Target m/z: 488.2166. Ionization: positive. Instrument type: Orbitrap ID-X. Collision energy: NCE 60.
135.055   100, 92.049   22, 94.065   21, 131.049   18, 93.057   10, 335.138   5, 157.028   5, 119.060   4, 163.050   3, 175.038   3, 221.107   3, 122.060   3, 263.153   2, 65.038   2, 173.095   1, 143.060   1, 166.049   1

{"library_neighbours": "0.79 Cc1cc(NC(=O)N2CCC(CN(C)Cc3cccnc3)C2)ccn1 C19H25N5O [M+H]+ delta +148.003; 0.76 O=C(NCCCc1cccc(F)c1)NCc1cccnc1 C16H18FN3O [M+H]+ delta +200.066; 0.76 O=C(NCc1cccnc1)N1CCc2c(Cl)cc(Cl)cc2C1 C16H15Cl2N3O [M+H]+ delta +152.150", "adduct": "[M+H]+", "neutral_mass": "487.2107", "formula": "C28H29N3O5", "fragments": "135.055 C7H7N2O+; 94.065 C6H8N+; 92.049 C6H6N+", "smiles": "COC(=O)c1[nH]c(C)c(C(O)=C2C(=O)C(=O)N(Cc3cccnc3)C2c2ccc(C(C)C)cc2)c1C"}
